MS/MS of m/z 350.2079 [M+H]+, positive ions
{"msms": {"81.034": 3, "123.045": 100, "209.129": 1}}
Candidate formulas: C18H27N3O4 (+1.3 ppm), C21H26F3N (-3.2 ppm), C16H24FN7O (-5.8 ppm); 28 CHNOPSFCl formulas within 10 ppm
What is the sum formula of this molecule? C18H27N3O4
What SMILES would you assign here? Cc1cc(C(=O)N2CCN(C(=O)NC3CCC(O)CC3)CC2)c(C)o1
Instrument: Bruker timsTOF Pro 2
Which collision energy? 40 eV
Collision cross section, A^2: 185.2
